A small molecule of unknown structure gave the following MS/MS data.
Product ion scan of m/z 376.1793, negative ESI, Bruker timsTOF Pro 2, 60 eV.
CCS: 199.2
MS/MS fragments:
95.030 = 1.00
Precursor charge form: [M+HCOO]-. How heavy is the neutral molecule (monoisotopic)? 331.1808. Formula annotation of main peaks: 95.030 C6H4F-. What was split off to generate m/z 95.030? C12H19N5O3. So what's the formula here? C17H22FN5O. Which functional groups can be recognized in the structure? amide, benzene ring, aryl fluoride. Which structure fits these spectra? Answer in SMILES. CC(C)c1nnnn1CC(=O)N(C)C(c1ccc(F)cc1)C1CC1.
